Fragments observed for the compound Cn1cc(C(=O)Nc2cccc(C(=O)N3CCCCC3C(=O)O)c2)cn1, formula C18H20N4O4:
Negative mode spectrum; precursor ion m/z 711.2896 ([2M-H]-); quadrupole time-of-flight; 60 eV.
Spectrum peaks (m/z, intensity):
TALL, >30%: 309.137 311.152 355.142
MEDIUM, 5-30%: 81.046 201.104 203.120
